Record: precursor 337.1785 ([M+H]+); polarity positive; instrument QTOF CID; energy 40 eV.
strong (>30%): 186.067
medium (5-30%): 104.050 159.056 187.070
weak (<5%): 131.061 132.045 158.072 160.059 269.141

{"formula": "C18H20N6O", "smiles": "c1(C(=O)N2CCCC(n3cccn3)C2)ccc(-n2cncn2)c(C)c1"}
